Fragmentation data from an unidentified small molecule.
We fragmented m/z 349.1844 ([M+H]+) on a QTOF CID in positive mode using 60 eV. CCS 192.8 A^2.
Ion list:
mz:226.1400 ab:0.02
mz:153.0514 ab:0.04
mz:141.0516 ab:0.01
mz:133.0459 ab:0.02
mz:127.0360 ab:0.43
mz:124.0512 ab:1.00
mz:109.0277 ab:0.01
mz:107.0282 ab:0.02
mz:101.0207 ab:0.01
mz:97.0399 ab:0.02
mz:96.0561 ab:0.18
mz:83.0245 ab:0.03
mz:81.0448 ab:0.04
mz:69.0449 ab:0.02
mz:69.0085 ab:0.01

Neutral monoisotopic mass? 348.1762
Can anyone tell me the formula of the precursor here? C18H23F2N4O+
Annotate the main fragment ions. 153.0514 C9H7F2+, 127.0360 C7H5F2+, 124.0512 C5H6N3O+, 96.0561 C4H6N3+, 81.0448 C4H5N2+
Can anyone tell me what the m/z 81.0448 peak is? C4H5N2+
From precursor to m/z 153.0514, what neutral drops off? C9H16N4O
Anyone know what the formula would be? C18H22F2N4O
Rings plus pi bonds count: 9
Groups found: urea; benzene ring; piperidine; pyrazole; aryl fluoride
Canonical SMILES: c1cnn(C)c1NC(=O)N1CCC(CCc2ccc(F)cc2F)CC1
